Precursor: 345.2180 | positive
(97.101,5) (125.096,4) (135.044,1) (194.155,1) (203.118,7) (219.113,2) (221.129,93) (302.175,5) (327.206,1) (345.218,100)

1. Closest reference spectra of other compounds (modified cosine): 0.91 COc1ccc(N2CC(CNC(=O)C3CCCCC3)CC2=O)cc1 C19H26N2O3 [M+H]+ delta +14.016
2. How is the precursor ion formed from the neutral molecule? [M+H]+
3. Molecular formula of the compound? C20H28N2O3
4. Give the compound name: 4-{[4-(2-cyclohexylacetyl)piperazin-1-yl]methyl}benzoic acid
5. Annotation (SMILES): O=C(O)c1ccc(CN2CCN(C(=O)CC3CCCCC3)CC2)cc1
6. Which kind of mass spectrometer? Bruker timsTOF Pro 2
7. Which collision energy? 20 eV
8. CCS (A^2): 198.3
